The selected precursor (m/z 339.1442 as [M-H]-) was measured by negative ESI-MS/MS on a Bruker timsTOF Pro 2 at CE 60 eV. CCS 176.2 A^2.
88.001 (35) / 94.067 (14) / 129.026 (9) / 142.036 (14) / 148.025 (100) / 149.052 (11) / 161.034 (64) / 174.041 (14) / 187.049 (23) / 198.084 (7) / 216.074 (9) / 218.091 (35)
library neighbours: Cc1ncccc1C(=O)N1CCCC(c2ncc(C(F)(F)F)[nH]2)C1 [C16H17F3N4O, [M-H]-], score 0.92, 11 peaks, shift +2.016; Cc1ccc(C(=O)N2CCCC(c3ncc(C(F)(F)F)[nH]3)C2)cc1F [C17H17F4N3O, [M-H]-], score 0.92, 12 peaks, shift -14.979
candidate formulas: C16H19F3N4O (+1.1 ppm), C13H21ClN8O (-3.6 ppm), C15H29FO3S2 (-8.1 ppm), C12H24N2O9 (+9.7 ppm); 53 CHNOPSFCl formulas within 10 ppm
formula: C16H19F3N4O
fragments: 218.091 C9H11F3N3-; 187.049 C8H6F3N2-; 174.041 C7H5F3N2-; 161.034 C6H4F3N2-; 148.025 C5H3F3N2-
smiles: Cc1ccn(C)c1C(=O)N1CCCC(c2ncc(C(F)(F)F)[nH]2)C1
